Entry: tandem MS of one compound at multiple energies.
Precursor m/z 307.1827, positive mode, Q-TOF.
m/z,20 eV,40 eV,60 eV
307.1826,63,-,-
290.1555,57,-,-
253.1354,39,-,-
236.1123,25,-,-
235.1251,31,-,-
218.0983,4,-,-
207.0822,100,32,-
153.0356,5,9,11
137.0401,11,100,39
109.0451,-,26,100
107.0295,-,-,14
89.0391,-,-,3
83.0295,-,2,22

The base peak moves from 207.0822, C12H12FO2+, at the lowest energy to 109.0451, C7H6F+, at the highest.
adduct	[M+H]+
fragments	290.1555 C17H21FNO2+; 253.1354 C13H18FN2O2+; 235.1251 C13H16FN2O+; 207.0822 C12H12FO2+; 153.0356 C8H6FO2+; 137.0401 C8H6FO+; 109.0451 C7H6F+; 107.0295 C7H4F+
formula	C17H23FN2O2
smiles	NC1CCCN(C(=O)c2ccc(F)c(COCC3CC3)c2)C1
